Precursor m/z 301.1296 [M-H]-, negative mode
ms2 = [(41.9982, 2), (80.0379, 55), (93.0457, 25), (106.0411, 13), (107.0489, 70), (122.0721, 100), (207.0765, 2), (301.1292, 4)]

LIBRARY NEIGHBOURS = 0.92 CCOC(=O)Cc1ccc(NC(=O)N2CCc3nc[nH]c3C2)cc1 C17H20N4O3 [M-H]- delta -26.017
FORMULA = C15H18N4O3
FRAGMENTS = 122.0721 C6H8N3-; 107.0489 C5H5N3-; 80.0379 C4H4N2-
GROUPS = methoxy; urea; benzene ring; imidazole
NAME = N-(3,4-DIMETHOXYPHENYL)-1H,4H,5H,6H,7H-IMIDAZO[4,5-C]PYRIDINE-5-CARBOXAMIDE
SMILES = COc1ccc(NC(=O)N2CCc3nc[nH]c3C2)cc1OC
INSTRUMENT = Orbitrap ID-X, MSn scans merged into one pseudo-MS2
COLLISION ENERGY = stepped or merged NCE 20/30/40/60
